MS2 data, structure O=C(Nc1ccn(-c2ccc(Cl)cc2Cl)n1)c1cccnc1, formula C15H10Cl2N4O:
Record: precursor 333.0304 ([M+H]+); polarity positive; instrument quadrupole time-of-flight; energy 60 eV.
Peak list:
strong (>30%): 78.034 80.050 151.018 176.014 183.972
medium (5-30%): 144.962 191.024 210.983
